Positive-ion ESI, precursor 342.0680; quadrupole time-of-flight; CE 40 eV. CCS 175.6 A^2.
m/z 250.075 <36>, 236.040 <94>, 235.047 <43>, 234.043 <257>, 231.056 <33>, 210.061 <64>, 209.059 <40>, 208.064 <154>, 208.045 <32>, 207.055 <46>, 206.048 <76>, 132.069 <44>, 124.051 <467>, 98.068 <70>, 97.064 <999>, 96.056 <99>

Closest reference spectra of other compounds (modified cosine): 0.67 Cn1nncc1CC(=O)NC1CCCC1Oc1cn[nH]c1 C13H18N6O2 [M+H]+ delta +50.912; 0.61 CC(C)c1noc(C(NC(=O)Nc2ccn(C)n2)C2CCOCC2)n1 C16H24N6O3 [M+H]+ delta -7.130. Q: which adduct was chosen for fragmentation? [M+H]+. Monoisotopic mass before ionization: 341.0601. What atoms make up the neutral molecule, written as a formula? C14H16ClN3O3S. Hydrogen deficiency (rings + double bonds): 8. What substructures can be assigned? amide, sulfone, benzene ring, pyrazole, aryl chloride. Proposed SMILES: CCS(=O)(=O)CC(=O)Nc1cc(C)nn1-c1cccc(Cl)c1.
